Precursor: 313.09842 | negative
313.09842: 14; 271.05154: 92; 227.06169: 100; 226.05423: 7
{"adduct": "[M-H]-", "formula": "C17H15FN2O3", "fragments": "226.05423 C13H7FN2O-", "smiles": "CC(C)OC(=O)c1ccc2c(c1)[nH]c(=O)n2-c1ccc(F)cc1", "instrument": "Orbitrap ID-X", "collision_energy": "45% (normalized)"}
